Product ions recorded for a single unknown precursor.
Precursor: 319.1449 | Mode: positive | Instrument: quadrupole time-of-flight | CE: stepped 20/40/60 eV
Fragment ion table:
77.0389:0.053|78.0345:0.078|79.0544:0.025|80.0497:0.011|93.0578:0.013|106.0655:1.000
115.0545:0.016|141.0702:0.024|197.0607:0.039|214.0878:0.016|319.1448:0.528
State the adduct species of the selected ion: [M+H]+
What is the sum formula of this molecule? C20H18N2O2
Which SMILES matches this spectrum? c1cc(Oc2ccccc2)ccc1C(=O)NCCc1cccnc1
